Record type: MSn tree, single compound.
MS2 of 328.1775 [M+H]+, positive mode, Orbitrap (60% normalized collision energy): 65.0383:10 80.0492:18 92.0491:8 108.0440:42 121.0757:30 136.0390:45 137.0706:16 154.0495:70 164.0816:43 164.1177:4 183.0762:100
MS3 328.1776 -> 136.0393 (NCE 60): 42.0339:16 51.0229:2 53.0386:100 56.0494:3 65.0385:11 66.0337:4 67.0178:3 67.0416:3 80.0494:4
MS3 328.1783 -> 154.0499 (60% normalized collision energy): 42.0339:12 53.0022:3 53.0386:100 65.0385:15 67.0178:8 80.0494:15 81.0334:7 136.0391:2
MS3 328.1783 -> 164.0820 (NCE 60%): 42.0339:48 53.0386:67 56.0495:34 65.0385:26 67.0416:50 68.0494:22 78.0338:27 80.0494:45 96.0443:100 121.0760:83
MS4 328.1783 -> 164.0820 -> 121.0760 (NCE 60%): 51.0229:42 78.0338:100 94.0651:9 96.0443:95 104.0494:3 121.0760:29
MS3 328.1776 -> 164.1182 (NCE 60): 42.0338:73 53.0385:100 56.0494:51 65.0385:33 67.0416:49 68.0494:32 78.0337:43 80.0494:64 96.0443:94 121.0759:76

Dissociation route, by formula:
C17H22N5O2+ -(C10H16N4)-> C7H6NO2+
C17H22N5O2+ -(C9H12N2O)-> C8H10N3O+ -(CHNO)-> C7H9N2+
C17H22N5O2+ -(C8H8N2O2)-> C9H14N3+
What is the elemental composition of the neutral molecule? C17H21N5O2. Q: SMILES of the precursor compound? Cc1nn(C)c(=O)c(C(=O)N2CCN(c3ccccn3)CC2)c1C.
